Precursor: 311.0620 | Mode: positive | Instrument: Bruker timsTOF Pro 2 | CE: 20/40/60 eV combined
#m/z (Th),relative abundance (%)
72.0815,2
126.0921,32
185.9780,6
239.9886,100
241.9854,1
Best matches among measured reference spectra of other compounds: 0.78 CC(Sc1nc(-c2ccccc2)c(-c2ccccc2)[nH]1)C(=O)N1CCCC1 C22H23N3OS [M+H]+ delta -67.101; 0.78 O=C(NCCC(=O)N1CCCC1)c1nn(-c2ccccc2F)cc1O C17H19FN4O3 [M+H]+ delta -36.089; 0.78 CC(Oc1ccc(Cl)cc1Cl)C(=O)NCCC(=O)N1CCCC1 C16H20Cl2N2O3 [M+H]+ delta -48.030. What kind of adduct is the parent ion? [M+H]+. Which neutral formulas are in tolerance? C14H15ClN2O2S (+1.4 ppm), C9H15N2O8P (-6.1 ppm), C7H9F3N8OS (-8.0 ppm); 81 CHNOPSFCl formulas within 10 ppm. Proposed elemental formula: C14H15ClN2O2S. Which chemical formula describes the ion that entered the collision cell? C14H16ClN2O2S+. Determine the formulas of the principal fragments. 239.9886 C10H7ClNO2S+, 185.9780 C7H5ClNOS+, 126.0921 C7H12NO+. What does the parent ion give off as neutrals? C4H9N (pyrrolidine) to 239.9886. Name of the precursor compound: 3-[(5-chloro-1,3-benzoxazol-2-yl)sulfanyl]-1-(pyrrolidin-1-yl)propan-1-one. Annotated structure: O=C(CCSc1nc2cc(Cl)ccc2o1)N1CCCC1.
